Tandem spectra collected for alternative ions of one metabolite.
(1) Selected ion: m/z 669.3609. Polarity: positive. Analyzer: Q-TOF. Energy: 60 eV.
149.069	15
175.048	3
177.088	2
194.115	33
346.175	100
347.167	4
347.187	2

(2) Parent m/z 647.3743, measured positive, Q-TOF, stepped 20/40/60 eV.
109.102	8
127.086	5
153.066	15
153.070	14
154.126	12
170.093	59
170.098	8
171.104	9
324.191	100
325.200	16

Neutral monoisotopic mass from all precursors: 323.1858 from 669.3609 as [2M+Na]+; 323.1835 from 647.3743 as [2M+H]+.
Q: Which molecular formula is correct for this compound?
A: C16H25N3O4
Q: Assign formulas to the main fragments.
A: from the [2M+H]+ precursor, 170.093 C7H12N3O2+, 154.126 C9H16NO+, 153.066 C7H9N2O2+, 109.102 C8H13+
Q: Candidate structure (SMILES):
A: O=C(Nc1cc(C(C)C)on1)NC(C)C1CC(C(=O)O)C1(C)C
